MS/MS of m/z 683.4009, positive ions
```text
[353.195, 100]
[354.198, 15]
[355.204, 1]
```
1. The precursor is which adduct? [2M+Na]+
2. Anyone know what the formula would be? C18H26N4O2
3. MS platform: Bruker timsTOF Pro 2
4. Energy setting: 60 eV
5. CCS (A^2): 255.3
